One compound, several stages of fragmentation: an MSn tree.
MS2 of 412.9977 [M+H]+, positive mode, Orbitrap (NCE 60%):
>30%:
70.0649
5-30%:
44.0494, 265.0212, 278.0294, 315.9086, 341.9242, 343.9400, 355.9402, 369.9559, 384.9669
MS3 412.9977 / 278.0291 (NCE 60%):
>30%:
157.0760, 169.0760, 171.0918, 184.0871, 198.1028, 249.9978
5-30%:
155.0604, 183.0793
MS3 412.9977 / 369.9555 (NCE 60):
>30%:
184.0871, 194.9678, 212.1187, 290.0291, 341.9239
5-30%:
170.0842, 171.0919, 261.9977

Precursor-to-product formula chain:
C15H19Br2N4+, minus C3H6BrN gives C12H13BrN3+
C15H19Br2N4+, minus C2H5N gives C13H14Br2N3+
Chemical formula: C15H18Br2N4. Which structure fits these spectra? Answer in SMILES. Cc1c(Br)c(Br)c2c3c1nc(N1CCNCC1)n3CCC2.
